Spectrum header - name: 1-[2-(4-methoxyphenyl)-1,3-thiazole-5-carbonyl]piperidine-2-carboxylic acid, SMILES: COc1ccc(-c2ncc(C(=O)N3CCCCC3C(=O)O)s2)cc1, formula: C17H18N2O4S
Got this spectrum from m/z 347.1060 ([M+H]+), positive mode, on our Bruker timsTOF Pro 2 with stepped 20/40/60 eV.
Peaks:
| m/z | rel. int. |
|---|---|
| 84.0810 | 14 |
| 108.0449 | 5 |
| 128.0708 | 4 |
| 134.0606 | 12 |
| 136.0765 | 14 |
| 149.0302 | 14 |
| 151.0221 | 17 |
| 177.0247 | 12 |
| 190.0331 | 7 |
| 192.0482 | 20 |
| 218.0270 | 4 |
| 220.0431 | 3 |
| 236.0378 | 19 |
| 303.1167 | 10 |
| 319.1120 | 3 |
| 347.1068 | 100 |
Collision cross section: 184.4
